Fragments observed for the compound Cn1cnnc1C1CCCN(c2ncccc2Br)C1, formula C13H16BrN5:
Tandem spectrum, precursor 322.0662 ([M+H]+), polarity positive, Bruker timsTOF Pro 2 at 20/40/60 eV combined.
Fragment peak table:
#	m/z	RelativeIntensity	assignment
1	322.0663	100	C13H17BrN5+
2	198.9873	12	C7H8BrN2+
3	155.9450	3	C5H3BrN+
4	150.1033	61	C8H12N3+
5	138.1030	4	C7H12N3+
6	136.0877	6	C7H10N3+
7	135.0797	9	C7H9N3+
8	134.0719	9	C7H8N3+
9	119.0610	2	C7H7N2+
10	110.0721	3	C5H8N3+
CCS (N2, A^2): 158.5
